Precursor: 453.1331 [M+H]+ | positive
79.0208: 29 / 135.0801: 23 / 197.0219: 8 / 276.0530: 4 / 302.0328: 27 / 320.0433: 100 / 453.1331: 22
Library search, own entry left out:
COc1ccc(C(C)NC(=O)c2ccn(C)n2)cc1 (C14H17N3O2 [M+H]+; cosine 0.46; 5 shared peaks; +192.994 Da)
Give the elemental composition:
C23H21ClN4O4
Propose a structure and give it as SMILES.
COc1ccccc1CCNC(=O)c1cn(C)c2c(=O)n(-c3ccc(Cl)cc3)c(=O)[nH]c12
MS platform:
Orbitrap ID-X
Collision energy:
NCE 20%
